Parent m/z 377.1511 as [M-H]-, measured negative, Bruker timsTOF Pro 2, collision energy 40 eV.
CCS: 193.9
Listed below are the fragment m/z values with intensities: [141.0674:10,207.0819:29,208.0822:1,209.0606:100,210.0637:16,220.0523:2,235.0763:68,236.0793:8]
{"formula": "C22H22N2O4", "groups": "amide, benzene ring", "smiles": "Cc1c(-c2ccccc2)oc2c(C(=O)NCC(C)(C)C(N)=O)cccc2c1=O"}
